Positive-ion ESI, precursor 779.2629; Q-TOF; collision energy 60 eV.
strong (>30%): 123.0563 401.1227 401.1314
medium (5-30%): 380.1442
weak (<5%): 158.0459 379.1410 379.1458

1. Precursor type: [2M+Na]+
2. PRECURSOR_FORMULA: C34H44N8NaO8S2+
3. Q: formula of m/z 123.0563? C6H7N2O+
4. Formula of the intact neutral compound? C17H22N4O4S
5. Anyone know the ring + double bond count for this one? 9
6. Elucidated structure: COc1ccc(S(=O)(=O)N2CCN(C(=O)c3cnn(C)c3C)CC2)cc1
